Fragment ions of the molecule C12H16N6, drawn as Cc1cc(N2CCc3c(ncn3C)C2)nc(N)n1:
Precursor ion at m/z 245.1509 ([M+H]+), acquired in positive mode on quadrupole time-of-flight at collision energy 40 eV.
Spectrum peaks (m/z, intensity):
s 30-100%: m/z 137.083 [C6H9N4+]
m 5-30%: m/z 108.056 [C5H6N3+], 109.077 [C6H9N2+]
w 0-5%: m/z 95.061 [C5H7N2+]
